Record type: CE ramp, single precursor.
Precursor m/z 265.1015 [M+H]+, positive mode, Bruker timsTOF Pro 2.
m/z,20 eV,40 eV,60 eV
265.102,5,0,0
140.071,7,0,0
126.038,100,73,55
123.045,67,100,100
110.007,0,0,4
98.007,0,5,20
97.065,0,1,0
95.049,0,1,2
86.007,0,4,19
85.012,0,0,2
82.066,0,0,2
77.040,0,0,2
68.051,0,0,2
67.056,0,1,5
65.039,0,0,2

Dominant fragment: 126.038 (C6H8NS+) at low energy, 123.045 (C7H7O2+) at high energy.
formula: C13H16N2O2S
smiles: Cc1coc(C)c1C(=O)NC(C)(C)c1nccs1
